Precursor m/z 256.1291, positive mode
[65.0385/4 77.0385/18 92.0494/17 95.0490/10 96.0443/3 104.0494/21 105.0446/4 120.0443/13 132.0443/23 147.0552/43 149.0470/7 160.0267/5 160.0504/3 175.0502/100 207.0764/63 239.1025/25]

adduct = [M+NH4]+
neutral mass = 238.0954
formula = C11H14N2O4
precursor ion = C11H18N3O4+
neutral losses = H3N (ammonia from the adduct) to 239.1025
class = Benzene and substituted derivatives
name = Obtucarbamate A
smiles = COC(=O)Nc1ccc(C)c(NC(=O)OC)c1
instrument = Orbitrap ID-X, MSn scans merged into one pseudo-MS2
collision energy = stepped or merged NCE 15/20/40/60
